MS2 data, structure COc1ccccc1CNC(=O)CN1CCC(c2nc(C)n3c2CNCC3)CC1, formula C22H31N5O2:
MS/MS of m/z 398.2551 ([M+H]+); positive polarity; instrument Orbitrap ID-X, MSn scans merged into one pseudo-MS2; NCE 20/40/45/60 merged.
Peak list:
Dominant: 65.0385,70.0649,91.0541,121.0646,233.1761,398.2546
Intermediate: 42.0338,93.0697,94.0650,96.0806,108.0807,109.0646,149.1072,190.1337,192.1494
Minor: 44.0495,79.0415,81.0572,93.0572,166.1337
